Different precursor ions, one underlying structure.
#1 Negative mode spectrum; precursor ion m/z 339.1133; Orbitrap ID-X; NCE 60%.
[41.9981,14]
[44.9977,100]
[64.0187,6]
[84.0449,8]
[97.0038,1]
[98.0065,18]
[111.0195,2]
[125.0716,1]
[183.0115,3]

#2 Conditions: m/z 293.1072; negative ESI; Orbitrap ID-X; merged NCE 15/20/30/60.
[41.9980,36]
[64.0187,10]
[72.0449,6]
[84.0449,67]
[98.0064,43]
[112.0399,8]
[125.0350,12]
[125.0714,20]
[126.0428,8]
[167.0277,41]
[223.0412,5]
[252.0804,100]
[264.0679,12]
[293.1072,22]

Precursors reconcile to 294.1151 from 339.1133 as [M+HCOO]-; 294.1145 from 293.1072 as [M-H]-.
1. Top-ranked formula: C13H18N4O2S
2. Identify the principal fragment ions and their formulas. from the [M+HCOO]- precursor, 98.0065 C4H4NS-, 84.0449 C4H6NO-, 64.0187 C4H2N-, 41.9981 CNO-
3. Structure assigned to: 3-(5-ethyl-3-methyl-1,2-oxazol-4-yl)-1-[1-(5-methyl-1,3-thiazol-2-yl)ethyl]urea
4. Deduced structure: CCc1onc(C)c1NC(=O)NC(C)c1ncc(C)s1
